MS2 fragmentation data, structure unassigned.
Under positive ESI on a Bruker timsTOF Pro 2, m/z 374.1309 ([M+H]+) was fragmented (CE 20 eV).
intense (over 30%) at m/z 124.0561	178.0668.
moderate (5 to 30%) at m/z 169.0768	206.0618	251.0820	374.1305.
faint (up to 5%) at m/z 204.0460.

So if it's [M+H]+, the molecule itself is 374.1309 - 1.0073 = 373.1236 Da.
At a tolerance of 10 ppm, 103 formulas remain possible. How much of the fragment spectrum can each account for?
C19H17F2N3O3 -0.5 ppm, 100%
C9H15F4N9O3 +0.6 ppm, 100%
C15H16FN9S +0.8 ppm, 100%
C10H19F3N7O3P -0.8 ppm, 100%
C22H16FN3O2 +2.6 ppm, 100%
The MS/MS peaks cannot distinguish C22H16FN3O2 from C19H17F2N3O3. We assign C22H16FN3O2 (+2.6 ppm error, RDBE 16).
My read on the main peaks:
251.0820 C15H11N2O2+, loss of C7H6FN
178.0668 C10H9FNO+, loss of C12H8N2O
124.0561 C7H7FN+, loss of C15H10N2O2
Answer: C22H16FN3O2, O=C1CC(c2nc(-c3ccc4ccccc4c3)no2)CN1c1ccccc1F
